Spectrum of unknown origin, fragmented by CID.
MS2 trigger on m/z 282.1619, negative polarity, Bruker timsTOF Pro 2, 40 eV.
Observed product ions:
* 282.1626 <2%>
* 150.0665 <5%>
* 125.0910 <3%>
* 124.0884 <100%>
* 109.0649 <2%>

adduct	[M-H]-
formula	C17H21N3O
smiles	CCc1n[nH]c(NC(=O)C2CCc3ccccc3C2)c1C
name	N-(3-ethyl-4-methyl-1H-pyrazol-5-yl)-1,2,3,4-tetrahydronaphthalene-2-carboxamide
